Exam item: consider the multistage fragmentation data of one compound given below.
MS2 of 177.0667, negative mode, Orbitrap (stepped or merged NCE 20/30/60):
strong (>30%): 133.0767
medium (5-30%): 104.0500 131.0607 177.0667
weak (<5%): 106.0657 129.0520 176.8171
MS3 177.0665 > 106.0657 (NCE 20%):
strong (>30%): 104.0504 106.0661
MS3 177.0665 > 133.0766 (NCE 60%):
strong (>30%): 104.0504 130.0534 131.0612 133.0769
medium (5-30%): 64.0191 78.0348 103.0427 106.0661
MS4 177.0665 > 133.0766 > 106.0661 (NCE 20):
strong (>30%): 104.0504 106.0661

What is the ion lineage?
C9H9N2O2- -(C2HNO2)-> C7H8N-
C9H9N2O2- -(CO2)-> C8H9N2- -(CHN)-> C7H8N-
1. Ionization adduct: [M-H]-
2. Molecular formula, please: C9H10N2O2
3. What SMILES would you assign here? C1CCc2cnc(N)c(C(=O)O)c21
